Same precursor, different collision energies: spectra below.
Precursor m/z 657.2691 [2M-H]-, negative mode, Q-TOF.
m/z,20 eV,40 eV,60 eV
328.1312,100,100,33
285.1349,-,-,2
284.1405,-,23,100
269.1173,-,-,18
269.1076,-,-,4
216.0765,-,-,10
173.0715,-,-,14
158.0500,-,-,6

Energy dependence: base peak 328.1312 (C17H18N3O4-) at low CE -> 284.1405 (C16H18N3O2-) at high CE.
- What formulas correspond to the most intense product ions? 328.1312 C17H18N3O4-; 284.1405 C16H18N3O2-; 173.0715 C10H9N2O-
- Identify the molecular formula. C17H19N3O4
- Propose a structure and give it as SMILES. COc1ccc(-c2cc(C(=O)N3CCC(C)(C(=O)O)C3)[nH]n2)cc1
